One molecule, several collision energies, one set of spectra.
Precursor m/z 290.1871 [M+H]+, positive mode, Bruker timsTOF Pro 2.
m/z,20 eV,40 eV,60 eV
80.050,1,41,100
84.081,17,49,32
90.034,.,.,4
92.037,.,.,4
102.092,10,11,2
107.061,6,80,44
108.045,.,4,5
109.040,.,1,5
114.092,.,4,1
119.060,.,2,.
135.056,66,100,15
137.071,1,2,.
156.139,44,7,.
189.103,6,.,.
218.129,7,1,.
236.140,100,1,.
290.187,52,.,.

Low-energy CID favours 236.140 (C12H18N3O2+), whereas high-energy CID favours 80.050 (C5H6N+).
For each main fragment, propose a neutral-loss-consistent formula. 236.140 C12H18N3O2+, 156.139 C9H18NO+, 135.056 C7H7N2O+, 107.061 C6H7N2+, 102.092 C5H12NO+, 84.081 C5H10N+, 80.050 C5H6N+
Which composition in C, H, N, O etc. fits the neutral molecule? C16H23N3O2
Annotation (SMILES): O=C(c1c[nH]nc1C1CC1)N1CCCC(OCC2CC2)C1
